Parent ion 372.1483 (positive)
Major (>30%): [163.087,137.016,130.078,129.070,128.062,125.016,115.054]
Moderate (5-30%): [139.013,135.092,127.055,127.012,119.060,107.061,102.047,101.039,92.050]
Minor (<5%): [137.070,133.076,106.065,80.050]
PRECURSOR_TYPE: [M+H]+. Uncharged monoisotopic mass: 371.1401. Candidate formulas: C16H23FN3O4P (0.0 ppm), C20H22ClN3O2 (+2.6 ppm), C14H24ClF2N3O4 (-3.5 ppm), C10H22FN7O5S (+6.2 ppm); 78 CHNOPSFCl formulas within 10 ppm. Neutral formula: C20H22ClN3O2. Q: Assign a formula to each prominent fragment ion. 163.087 C9H11N2O+; 130.078 C10H10+; 129.070 C10H9+; 128.062 C10H8+; 125.016 C7H6Cl+. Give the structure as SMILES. Clc1ccccc1C1(CNC(=O)c2cc(N3CCOCC3)ccn2)CC1. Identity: N-{[1-(2-chlorophenyl)cyclopropyl]methyl}-4-(morpholin-4-yl)pyridine-2-carboxamide. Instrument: Bruker timsTOF Pro 2. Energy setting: 60 eV. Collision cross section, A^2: 187.9.
